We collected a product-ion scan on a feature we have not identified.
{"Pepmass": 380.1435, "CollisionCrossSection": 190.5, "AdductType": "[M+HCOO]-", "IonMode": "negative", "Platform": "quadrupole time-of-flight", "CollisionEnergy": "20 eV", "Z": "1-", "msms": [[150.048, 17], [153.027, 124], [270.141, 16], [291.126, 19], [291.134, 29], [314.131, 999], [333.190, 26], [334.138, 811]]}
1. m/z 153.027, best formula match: C7H3F2N2-
2. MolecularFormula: C17H19F2N3O2
3. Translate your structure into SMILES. N#Cc1cc(F)c(N2CCC(C3OCCC3C(N)=O)CC2)c(F)c1
